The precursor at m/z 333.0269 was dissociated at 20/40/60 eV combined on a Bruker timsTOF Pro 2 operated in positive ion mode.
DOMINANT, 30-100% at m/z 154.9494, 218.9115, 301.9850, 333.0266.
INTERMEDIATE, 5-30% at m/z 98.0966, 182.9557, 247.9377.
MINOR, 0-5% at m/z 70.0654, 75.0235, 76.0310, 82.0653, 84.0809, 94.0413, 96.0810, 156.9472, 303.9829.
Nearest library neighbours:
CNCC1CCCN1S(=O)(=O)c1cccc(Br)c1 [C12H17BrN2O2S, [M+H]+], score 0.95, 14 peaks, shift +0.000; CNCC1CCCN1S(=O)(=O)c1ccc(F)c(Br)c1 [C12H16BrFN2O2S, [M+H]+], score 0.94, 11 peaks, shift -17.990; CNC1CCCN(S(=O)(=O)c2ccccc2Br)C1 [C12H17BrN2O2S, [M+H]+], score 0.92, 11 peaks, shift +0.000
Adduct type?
[M+H]+
What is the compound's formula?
C12H17BrN2O2S
Precursor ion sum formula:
C12H18BrN2O2S+
Q: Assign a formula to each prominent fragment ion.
301.9850 C11H13BrNO2S+, 247.9377 C7H7BrNO2S+, 218.9115 C6H4BrO2S+, 154.9494 C6H4Br+, 98.0966 C6H12N+
In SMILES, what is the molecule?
CNCC1CCCN1S(=O)(=O)c1ccccc1Br
